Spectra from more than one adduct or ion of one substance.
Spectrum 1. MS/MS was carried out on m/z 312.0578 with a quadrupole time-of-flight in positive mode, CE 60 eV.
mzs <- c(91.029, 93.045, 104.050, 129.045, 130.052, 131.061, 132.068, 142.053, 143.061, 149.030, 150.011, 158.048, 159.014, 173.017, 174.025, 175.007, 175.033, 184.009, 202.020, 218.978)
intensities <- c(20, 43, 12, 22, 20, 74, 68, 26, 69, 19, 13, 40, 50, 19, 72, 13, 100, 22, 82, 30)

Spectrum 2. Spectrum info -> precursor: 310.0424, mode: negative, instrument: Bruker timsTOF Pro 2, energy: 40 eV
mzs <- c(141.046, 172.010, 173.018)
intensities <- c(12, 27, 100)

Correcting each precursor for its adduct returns 311.0505 from 312.0578 as [M+H]+, 311.0497 from 310.0424 as [M-H]-.
{"formula": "C13H14ClN3O2S", "fragments": "from the [M-H]- precursor, 173.018 C9H5N2S-; 172.010 C9H4N2S-", "smiles": "CC(CO)NC(=O)Nc1cccnc1-c1ccc(Cl)s1"}
